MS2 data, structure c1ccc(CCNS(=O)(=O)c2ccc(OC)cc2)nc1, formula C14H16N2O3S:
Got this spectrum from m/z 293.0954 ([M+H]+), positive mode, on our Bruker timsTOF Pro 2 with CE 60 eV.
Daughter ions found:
tall (>30%): 77.0388 [C6H5+] 92.0260 [C6H4O+]. medium (5-30%): 78.0367 93.0575 [C6H7N+] 94.0652 [C6H8N+] 95.0494 [C6H7O+] 106.0654 [C7H8N+] 107.0495 [C7H7O+] 119.0609 [C7H7N2+] 123.0443. short (<5%): 63.0233 [C5H3+] 64.0314 [C5H4+] 79.0544 [C6H7+].
